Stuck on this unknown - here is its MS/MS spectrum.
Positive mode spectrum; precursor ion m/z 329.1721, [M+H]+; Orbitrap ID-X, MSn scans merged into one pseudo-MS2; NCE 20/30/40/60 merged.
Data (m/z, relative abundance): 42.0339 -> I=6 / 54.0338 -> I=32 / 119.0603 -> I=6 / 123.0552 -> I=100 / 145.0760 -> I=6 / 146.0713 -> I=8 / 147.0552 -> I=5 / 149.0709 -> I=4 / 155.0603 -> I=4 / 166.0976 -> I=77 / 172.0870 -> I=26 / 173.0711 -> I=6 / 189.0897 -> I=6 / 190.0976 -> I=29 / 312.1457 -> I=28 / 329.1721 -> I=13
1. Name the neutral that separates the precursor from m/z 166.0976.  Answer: C8H9N3O
2. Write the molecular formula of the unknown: C16H20N6O2
3. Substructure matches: amide; pyridine; piperazine; pyrazole
4. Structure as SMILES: Cc1cc(C(=O)N2CCN(c3ncccc3C(N)=O)CC2)n(C)n1
